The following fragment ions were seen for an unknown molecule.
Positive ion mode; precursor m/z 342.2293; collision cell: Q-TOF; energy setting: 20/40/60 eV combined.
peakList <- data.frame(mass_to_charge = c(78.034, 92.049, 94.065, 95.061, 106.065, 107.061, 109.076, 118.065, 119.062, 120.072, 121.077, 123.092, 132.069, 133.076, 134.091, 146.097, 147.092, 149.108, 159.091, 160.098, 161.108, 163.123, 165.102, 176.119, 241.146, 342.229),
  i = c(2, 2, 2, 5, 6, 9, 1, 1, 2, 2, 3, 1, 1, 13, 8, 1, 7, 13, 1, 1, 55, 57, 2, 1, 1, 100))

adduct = [M+H]+
formula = C19H27N5O
smiles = Cn1cc(C2OCCCC2NCc2ccc(N3CCCC3)nc2)cn1
